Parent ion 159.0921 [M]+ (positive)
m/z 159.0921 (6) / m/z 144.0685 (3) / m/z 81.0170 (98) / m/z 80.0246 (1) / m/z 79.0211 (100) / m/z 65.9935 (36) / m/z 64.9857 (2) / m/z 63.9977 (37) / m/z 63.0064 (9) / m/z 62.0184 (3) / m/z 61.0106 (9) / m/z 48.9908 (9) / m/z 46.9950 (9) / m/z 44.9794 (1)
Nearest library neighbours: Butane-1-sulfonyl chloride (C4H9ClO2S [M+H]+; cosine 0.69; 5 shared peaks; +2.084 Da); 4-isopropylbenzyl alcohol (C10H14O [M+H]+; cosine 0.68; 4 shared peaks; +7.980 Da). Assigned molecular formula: C10H11N2+. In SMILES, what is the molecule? c1cc2c(N)cccc2[n+](C)c1. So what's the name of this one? 5-amino-1-methylquinolinium. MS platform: Orbitrap ID-X. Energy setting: NCE 20/45/60 merged.
